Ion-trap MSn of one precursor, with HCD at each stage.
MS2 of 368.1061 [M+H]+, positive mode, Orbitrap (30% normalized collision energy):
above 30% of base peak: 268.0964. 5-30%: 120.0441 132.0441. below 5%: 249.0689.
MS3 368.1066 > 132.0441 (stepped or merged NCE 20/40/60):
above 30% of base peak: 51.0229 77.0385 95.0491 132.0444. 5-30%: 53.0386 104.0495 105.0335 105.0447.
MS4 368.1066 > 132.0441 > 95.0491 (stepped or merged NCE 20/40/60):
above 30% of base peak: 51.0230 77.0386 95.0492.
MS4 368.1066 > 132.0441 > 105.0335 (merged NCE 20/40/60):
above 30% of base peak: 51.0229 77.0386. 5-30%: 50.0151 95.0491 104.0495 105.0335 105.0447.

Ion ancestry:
C19H18N3O3S+ -(C11H12N2O2S)-> C8H6NO+ -(CHN)-> C7H5O+
Question: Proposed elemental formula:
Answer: C19H17N3O3S
Question: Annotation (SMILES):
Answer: COc1cccc(C=Nc2ccccc2C(=O)Nc2nccs2)c1OC
